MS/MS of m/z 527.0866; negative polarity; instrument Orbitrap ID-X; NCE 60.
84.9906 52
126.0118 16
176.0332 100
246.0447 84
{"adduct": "[M+Cl]-", "formula": "C23H20ClF3N4O3", "fragments": "176.0332 C7H5F3NO-, 84.9906 CF3O-", "groups": "amide; benzene ring; piperidine; trifluoromethyl; aryl chloride", "smiles": "O=C(Nc1ccc(OC(F)(F)F)cc1)C1CCCN(c2ccc(=O)n(-c3cccc(Cl)c3)n2)C1"}
